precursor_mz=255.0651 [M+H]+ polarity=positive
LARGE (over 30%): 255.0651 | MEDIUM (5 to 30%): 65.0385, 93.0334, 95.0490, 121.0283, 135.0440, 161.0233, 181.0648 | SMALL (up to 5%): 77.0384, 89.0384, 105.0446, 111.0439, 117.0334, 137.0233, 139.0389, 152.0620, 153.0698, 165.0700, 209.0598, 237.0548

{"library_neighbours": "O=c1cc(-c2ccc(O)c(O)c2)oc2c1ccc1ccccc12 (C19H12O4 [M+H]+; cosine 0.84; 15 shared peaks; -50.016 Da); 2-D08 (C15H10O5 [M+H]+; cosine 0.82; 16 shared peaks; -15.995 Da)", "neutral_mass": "254.0579", "candidate_formulas": "C15H10O4 (-0.3 ppm), C10H11ClN4O2 (+3.0 ppm), C9H11N4O3P (+3.7 ppm), C10H19ClOS2 (+4.9 ppm); 16 CHNOPSFCl formulas within 5 ppm", "formula": "C15H10O4", "precursor_ion": "C15H11O4+", "smiles": "O=c1cc(-c2ccc(O)c(O)c2)oc2ccccc12", "name": "3',4'-Dihydroxyflavone", "instrument": "Orbitrap ID-X", "collision_energy": "NCE 20/60 merged"}
